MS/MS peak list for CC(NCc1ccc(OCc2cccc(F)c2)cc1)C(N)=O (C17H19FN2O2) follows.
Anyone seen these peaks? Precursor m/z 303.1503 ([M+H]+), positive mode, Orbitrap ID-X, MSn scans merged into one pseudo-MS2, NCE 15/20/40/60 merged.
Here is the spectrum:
    [57.013,9%]
    [59.029,3%]
    [63.023,4%] (C5H3+)
    [83.029,19%]
    [109.045,100%] (C7H6F+)
    [215.087,59%] (C14H12FO+)
